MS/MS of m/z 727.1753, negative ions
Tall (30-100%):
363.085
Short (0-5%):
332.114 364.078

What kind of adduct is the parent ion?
[2M-H]-
Provide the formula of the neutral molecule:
C17H20N2O3S2
Which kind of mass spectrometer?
Bruker timsTOF Pro 2
Energy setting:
40 eV
CCS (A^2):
265.0
